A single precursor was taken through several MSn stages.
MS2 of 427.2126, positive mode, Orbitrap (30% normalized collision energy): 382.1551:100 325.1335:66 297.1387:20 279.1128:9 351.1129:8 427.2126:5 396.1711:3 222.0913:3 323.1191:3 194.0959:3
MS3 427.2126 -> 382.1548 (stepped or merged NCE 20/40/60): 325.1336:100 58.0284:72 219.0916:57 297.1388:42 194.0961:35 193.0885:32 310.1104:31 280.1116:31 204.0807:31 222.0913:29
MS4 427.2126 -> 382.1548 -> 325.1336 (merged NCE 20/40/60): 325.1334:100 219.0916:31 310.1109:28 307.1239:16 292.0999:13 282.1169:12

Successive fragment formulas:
C26H27N4O2+ -(C2H7N)-> C24H20N3O2+ -(C2H3NO)-> C22H17N2O+
Q: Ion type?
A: [M+H]+
Q: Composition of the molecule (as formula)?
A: C26H26N4O2
Q: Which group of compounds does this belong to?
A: Indoles and derivatives / Indolecarboxylic acids and derivatives
Q: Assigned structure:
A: CNC(=O)c1ccc2c(C(=Nc3cccc(CN(C)C)c3)c3ccccc3)c(O)[nH]c2c1
Q: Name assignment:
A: MEK inhibitor
